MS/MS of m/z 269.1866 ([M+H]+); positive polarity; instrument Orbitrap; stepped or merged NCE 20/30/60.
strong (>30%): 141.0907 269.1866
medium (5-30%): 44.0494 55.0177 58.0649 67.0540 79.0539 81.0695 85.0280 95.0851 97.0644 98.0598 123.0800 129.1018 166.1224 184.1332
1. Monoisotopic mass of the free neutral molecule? 268.1787
2. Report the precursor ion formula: C14H25N2O3+
3. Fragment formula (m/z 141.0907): C8H13O2+
4. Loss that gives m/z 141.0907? C6H12N2O
5. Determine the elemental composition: C14H24N2O3
6. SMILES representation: CCC1C(=O)NCCN1C(=O)CCC1CCCCO1
